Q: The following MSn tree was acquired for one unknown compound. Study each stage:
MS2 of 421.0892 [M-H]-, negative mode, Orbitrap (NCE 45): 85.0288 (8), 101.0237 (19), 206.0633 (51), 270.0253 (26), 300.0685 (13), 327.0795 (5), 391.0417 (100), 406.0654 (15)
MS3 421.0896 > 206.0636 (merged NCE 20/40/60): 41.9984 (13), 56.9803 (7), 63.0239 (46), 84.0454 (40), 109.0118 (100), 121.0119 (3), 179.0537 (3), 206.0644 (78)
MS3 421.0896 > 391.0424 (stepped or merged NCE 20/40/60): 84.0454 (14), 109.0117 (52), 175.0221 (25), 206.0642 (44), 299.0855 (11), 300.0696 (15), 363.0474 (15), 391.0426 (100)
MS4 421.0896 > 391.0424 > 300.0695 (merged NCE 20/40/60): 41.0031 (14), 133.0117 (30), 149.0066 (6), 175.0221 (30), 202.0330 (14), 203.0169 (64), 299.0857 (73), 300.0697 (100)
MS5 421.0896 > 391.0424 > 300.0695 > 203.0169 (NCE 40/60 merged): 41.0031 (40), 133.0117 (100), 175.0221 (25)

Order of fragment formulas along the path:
C19H21N2O5S2- -(C8H9NO4S)-> C11H12NOS-
C19H21N2O5S2- -(C2H6)-> C17H15N2O5S2-
FORMULA: C19H22N2O5S2
SMILES: COc1ccc(NS(=O)(=O)c2cc3c(s2)CCN(C(=O)C2CC2)C3)cc1OC
NAME: 5-CYCLOPROPANECARBONYL-N-(3,4-DIMETHOXYPHENYL)-4H,5H,6H,7H-THIENO[3,2-C]PYRIDINE-2-SULFONAMIDE
